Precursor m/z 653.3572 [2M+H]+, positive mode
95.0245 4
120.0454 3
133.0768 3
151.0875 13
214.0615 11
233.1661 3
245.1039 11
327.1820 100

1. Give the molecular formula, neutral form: C18H22N4O2
2. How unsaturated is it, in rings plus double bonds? 10
3. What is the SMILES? CN(C(=O)c1ccc(NC(=O)c2cc[nH]n2)cc1)C1CCCCC1
4. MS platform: Bruker timsTOF Pro 2
5. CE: 20/40/60 eV combined
6. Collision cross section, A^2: 267.7
